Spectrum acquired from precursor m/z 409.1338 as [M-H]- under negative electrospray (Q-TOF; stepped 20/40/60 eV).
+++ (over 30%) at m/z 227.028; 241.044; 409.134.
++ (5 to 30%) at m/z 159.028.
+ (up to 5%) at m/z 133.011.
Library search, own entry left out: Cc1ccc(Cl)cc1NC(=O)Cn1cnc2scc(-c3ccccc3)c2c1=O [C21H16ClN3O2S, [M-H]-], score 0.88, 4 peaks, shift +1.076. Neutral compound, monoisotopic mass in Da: 410.1413. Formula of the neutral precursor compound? C21H22N4O3S. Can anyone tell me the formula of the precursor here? C21H21N4O3S-. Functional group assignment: amide; lactam; benzene ring; thiophene; pyrimidine. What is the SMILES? O=C(COc1ncnc2scc(-c3ccccc3)c12)NCCCN1CCCC1=O.
